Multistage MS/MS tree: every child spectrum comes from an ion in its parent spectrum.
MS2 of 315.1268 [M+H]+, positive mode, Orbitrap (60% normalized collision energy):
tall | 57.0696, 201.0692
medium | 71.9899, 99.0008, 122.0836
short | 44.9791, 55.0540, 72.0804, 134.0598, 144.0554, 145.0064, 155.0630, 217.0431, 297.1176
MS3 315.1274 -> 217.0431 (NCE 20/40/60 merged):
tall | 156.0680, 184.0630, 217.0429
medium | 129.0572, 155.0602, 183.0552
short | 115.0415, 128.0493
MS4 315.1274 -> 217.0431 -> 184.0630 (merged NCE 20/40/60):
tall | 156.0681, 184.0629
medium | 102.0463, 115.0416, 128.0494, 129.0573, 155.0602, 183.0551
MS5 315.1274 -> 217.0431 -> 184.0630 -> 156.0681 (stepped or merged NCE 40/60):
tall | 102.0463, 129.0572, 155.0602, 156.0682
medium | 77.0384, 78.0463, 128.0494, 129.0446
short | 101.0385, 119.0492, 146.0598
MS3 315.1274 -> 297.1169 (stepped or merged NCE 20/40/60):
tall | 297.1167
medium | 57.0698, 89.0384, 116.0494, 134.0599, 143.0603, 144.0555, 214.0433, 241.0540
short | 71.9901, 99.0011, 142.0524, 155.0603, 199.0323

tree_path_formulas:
C16H19N4OS+ -(H2O)-> C16H17N4S+
formula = C16H18N4OS
smiles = CC(C)CNc1nc(C(=O)Nc2cccc3[nH]ccc23)cs1
